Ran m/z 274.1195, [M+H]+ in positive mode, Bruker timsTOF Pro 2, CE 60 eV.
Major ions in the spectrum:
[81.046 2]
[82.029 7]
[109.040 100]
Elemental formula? C14H15N3O3
Fragmentation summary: 109.040 C5H5N2O+
Which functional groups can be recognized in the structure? ester; amide; benzene ring; pyrazole
Q: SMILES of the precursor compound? CCOC(=O)c1ccc(NC(=O)c2cnn(C)c2)cc1
Name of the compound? ethyl 4-(1-methyl-1H-pyrazole-4-amido)benzoate
